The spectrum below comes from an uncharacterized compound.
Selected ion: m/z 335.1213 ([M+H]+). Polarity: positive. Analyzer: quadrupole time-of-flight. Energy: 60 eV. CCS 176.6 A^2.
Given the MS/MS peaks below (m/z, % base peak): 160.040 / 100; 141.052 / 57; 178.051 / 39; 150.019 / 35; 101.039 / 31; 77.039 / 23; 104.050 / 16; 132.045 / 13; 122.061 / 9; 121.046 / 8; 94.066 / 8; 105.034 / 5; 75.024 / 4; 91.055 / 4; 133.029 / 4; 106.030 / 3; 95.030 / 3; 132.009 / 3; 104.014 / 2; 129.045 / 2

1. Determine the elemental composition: C17H16F2N2O3
2. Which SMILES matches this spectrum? Cc1cc(F)c(CNC(=O)c2coc3c2C(=O)NCCC3)c(F)c1
3. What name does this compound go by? N-[(2,6-difluoro-4-methylphenyl)methyl]-4-oxo-4H,5H,6H,7H,8H-furo[3,2-c]azepine-3-carboxamide
